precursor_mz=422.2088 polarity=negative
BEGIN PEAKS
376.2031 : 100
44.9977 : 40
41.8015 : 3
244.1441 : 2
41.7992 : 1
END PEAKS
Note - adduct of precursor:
[M+HCOO]-
Candidate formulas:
C23H27N3O2 (+0.7 ppm), C18H30F3N3S (-1.7 ppm), C13H28FN9OS (-4.1 ppm), C16H24FN9O (+4.8 ppm); 23 CHNOPSFCl formulas within 5 ppm
Anyone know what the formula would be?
C23H27N3O2
Key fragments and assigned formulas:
376.2031 C23H26N3O2-
Annotated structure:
O=C(NC1CC1c1cccnc1)C1CCN(C(=O)CCc2ccccc2)CC1
MS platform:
Orbitrap ID-X
Collision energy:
NCE 15
